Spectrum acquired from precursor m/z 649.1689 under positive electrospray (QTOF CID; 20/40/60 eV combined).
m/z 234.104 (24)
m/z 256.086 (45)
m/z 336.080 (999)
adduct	[2M+Na]+
formula	C13H16FN3O3S
precursor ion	C26H32F2N6NaO6S2+
fragments	256.086 C12H12FN3NaO+
smiles	CC(CS(C)(=O)=O)C(=O)Nc1nc2cc(F)ccc2n1C
